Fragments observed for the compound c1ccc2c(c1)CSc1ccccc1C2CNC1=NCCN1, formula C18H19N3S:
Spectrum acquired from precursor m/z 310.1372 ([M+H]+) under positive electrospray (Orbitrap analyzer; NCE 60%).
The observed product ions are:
#m/z,rel_int,Annotation
91.0540,57,C7H7+
147.0261,62,C9H7S+
178.0776,11,C14H10+
179.0855,6,C14H11+
181.1008,3,C14H13+
191.0854,10,C15H11+
192.0932,44,C15H12+
208.0331,2,C14H8S+
209.0423,2,C14H9S+
210.0497,100,C14H10S+
222.0498,10,C15H10S+
223.0576,93,C15H11S+
224.0653,2,C15H12S+
225.0733,41,C15H13S+
